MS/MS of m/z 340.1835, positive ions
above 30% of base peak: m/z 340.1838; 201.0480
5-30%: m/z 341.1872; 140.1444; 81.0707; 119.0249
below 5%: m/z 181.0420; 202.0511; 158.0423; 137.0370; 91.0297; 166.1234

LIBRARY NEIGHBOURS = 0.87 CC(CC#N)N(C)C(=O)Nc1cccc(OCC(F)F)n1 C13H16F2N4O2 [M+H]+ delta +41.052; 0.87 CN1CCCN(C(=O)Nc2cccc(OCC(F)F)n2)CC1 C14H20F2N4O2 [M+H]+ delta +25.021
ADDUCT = [M+H]+
NEUTRAL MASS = 339.1758
FORMULA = C17H23F2N3O2
FRAGMENTS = 201.0480 C8H7F2N2O2+; 181.0420 C8H6FN2O2+; 158.0423 C7H6F2NO+; 140.1444 C9H18N+; 81.0707 C6H9+
SMILES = CC1CCN(C(=O)Nc2cccc(OCC(F)F)n2)CC12CCC2
INSTRUMENT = Bruker timsTOF Pro 2
COLLISION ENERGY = 20/40/60 eV combined
CCS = 182.7
